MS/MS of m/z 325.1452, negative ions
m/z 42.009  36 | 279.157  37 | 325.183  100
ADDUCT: [M-H]-
NEUTRAL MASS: 326.1525
FORMULA: C13H22N6O2S
PRECURSOR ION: C13H21N6O2S-
FRAGMENTS: 279.157 C12H19N6O2-, 42.009 N3-
NAME: N-(3-Azidopropyl)biotinamide
SMILES: [N-]=[N+]=NCCCNC(=O)CCCCC1SCC2NC(=O)NC21
INSTRUMENT: Orbitrap ID-X
COLLISION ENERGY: NCE 20%
